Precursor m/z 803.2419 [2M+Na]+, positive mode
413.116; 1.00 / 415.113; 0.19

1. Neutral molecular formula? C19H20ClFN4O2
2. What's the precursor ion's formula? C38H40Cl2F2N8NaO4+
3. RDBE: 11
4. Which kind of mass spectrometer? Bruker timsTOF Pro 2
5. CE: 40 eV
6. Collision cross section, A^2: 265.8
